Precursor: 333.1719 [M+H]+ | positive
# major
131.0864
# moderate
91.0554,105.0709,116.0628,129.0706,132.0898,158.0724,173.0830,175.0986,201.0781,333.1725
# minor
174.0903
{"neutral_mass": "332.1637", "candidate_formulas": "C20H20N4O (+2.7 ppm), C16H28O5S (-3.4 ppm), C11H27Cl2FN6 (-3.6 ppm), C10H26F2N6S2 (+5.4 ppm), C15H20F4N4 (+6.7 ppm); 42 CHNOPSFCl formulas within 10 ppm", "formula": "C20H20N4O", "fragments": "158.0724 C9H8N3+; 131.0864 C10H11+; 91.0554 C7H7+", "groups": "amide, benzene ring", "smiles": "Cc1nc(-c2cccc(NC(=O)C3(c4ccccc4C)CC3)c2)n[nH]1", "instrument": "Bruker timsTOF Pro 2", "collision_energy": "40 eV", "ccs": "191.0"}
